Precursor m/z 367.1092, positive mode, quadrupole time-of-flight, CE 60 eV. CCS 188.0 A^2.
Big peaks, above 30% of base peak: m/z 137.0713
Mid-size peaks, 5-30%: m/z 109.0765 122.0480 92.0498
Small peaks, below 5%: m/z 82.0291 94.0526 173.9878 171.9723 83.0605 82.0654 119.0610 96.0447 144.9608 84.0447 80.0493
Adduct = [M+H]+
Formula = C17H20Cl2N4O
Smiles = Clc1cc(Cl)ccc1N1CCC(NC(=O)c2cn(C)nc2CC)C1
Name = N-[1-(2,4-dichlorophenyl)pyrrolidin-3-yl]-3-ethyl-1-methyl-1H-pyrazole-4-carboxamide
